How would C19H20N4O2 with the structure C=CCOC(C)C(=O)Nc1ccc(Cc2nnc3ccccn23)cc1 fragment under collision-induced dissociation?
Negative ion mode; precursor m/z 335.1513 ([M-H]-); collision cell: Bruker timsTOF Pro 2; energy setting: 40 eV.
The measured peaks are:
118.042  1000
277.109  549
223.099  171
91.030  40
263.127  31
Collision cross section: 189.6
